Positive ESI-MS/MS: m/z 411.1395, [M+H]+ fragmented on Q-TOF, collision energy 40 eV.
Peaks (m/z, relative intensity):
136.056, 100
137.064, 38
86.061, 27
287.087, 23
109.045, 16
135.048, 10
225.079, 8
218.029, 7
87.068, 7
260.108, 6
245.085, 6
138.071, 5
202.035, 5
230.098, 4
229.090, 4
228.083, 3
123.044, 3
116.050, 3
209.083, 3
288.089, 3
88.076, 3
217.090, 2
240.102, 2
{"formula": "C19H23FN2O5S", "smiles": "COc1ccc(OCCNc2ccc(F)c(S(=O)(=O)N3CCOCC3)c2)cc1"}
